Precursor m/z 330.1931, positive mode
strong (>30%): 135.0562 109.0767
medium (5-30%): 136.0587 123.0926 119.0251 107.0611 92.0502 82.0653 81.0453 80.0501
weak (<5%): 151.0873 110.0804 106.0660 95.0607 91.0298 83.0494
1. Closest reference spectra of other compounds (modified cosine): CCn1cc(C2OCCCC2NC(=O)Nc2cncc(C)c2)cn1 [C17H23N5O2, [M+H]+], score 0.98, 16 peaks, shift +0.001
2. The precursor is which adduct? [M+H]+
3. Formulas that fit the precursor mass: C11H29Cl2N7 (-1.0 ppm), C17H23N5O2 (+2.0 ppm), C15H28N3O3P (-3.1 ppm), C12H24ClN9 (+4.6 ppm); 26 CHNOPSFCl formulas within 10 ppm
4. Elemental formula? C17H23N5O2
5. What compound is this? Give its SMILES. CCn1cc(C2OCCCC2NC(=O)Nc2ccc(C)nc2)cn1
6. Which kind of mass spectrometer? Bruker timsTOF Pro 2
7. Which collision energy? 60 eV
8. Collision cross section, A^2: 179.6
